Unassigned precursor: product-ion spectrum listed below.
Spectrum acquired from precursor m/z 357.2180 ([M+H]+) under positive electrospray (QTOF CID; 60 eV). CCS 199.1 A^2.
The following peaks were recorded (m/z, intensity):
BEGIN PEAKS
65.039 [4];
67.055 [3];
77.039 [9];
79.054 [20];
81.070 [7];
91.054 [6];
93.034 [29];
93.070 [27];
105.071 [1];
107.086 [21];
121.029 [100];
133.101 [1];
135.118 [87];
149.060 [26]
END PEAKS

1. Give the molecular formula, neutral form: C21H28N2O3
2. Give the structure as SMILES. CCOc1ccc(C(=O)NCC(=O)NC23CC4CC(CC(C4)C2)C3)cc1
3. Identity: N-(adamantan-1-yl)-2-[(4-ethoxyphenyl)formamido]acetamide
